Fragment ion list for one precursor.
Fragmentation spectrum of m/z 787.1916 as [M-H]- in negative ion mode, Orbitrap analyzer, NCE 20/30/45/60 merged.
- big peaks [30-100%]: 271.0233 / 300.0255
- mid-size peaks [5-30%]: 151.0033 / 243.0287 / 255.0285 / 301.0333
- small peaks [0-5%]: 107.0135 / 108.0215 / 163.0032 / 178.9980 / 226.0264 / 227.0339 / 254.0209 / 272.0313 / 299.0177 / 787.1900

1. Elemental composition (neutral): C33H40O22
2. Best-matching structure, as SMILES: O=c1c(OC2OC(CO)C(O)C(O)C2OC2OC(CO)C(O)C(O)C2OC2OC(CO)C(O)C(O)C2O)c(-c2ccc(O)c(O)c2)oc2cc(O)cc(O)c12
3. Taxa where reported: Pisum sativum
